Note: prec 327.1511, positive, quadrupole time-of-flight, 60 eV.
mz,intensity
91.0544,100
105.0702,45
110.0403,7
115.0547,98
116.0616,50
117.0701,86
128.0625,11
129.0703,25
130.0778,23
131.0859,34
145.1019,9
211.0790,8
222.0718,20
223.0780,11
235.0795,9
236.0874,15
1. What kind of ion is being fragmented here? [M+H]+
2. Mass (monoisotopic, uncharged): 326.1431
3. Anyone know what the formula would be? C19H19FN2O2
4. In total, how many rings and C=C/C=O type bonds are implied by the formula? 11
5. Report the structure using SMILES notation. Cc1cccc(C2(C(=O)Nc3ccc(F)c(C(N)=O)c3)CCC2)c1
